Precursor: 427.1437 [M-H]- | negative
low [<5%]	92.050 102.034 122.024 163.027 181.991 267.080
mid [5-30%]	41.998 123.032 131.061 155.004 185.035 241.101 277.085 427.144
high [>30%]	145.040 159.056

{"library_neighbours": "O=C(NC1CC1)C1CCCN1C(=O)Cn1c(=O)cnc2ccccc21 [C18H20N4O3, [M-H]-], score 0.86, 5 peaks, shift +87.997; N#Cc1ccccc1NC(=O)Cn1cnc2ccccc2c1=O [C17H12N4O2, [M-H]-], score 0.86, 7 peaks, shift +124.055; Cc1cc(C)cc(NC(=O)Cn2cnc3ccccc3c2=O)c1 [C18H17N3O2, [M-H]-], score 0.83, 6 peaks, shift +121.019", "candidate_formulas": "C21H24N4O4S (-2.0 ppm), C12H23F3N10S2 (+2.1 ppm), C21H30ClO5P (-2.2 ppm), C18H25FN4O5S (-4.7 ppm), C13H25FN6O7S (+4.7 ppm); 101 CHNOPSFCl formulas within 5 ppm", "formula": "C21H24N4O4S", "precursor_ion": "C21H23N4O4S-", "fragments": "241.101 C11H17N2O2S-, 131.061 C8H7N2-, 102.034 C7H4N-, 41.998 CNO-", "rdbe": "12", "smiles": "CCCCN(C)S(=O)(=O)c1ccc(NC(=O)Cn2cnc3ccccc3c2=O)cc1", "instrument": "Orbitrap ID-X", "collision_energy": "NCE 45%"}
